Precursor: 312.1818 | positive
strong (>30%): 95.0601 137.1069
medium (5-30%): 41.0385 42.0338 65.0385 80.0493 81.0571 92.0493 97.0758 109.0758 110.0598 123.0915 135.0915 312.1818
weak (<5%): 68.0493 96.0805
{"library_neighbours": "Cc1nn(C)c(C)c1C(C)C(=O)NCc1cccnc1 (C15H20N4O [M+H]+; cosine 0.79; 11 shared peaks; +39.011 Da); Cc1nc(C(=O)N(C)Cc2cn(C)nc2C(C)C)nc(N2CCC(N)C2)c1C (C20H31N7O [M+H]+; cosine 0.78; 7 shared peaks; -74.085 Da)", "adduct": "[M+H]+", "formula": "C17H21N5O", "fragments": "137.1069 C8H13N2+, 135.0915 C8H11N2+, 109.0758 C6H9N2+, 97.0758 C5H9N2+, 95.0601 C5H7N2+, 92.0493 C6H6N+, 80.0493 C5H6N+, 41.0385 C3H5+", "smiles": "n12ccccc1nc(C(=O)N(C)Cc1cc(C)nn1CCC)c2", "instrument": "Orbitrap ID-X, MSn scans merged into one pseudo-MS2", "collision_energy": "merged NCE 15/20/30/40/60"}
